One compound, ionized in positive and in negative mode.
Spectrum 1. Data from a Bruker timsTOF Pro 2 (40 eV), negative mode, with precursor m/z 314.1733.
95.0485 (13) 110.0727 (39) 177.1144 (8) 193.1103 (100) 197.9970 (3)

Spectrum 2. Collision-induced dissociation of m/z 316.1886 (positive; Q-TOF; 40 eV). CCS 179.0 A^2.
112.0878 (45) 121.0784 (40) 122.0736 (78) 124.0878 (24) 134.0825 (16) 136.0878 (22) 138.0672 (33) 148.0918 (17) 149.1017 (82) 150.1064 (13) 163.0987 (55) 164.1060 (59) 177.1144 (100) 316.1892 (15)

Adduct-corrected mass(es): 315.1806 from 314.1733 as [M-H]-; 315.1813 from 316.1886 as [M+H]+.
Candidate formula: C15H21N7O. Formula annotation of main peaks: from the [M-H]- precursor, 193.1103 C9H13N4O-, 177.1144 C9H13N4-, 110.0727 C5H8N3-. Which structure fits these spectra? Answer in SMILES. c1(NC(=O)CN2CCn3c(nnc3C3CC3)C2)cc(C)nn1C.
